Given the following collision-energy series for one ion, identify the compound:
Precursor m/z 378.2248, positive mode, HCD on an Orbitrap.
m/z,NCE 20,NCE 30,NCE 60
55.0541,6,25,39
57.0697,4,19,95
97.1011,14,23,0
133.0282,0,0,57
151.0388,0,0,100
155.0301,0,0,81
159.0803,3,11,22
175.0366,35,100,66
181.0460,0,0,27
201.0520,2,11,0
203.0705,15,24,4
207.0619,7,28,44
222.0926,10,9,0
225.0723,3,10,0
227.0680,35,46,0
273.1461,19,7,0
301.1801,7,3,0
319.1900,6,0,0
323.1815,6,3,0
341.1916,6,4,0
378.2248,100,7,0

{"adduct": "[M+H]+", "formula": "C19H30F3NO3", "name": "Amiselimod", "smiles": "CCCCCCCOc1ccc(CCC(N)(CO)CO)cc1C(F)(F)F"}
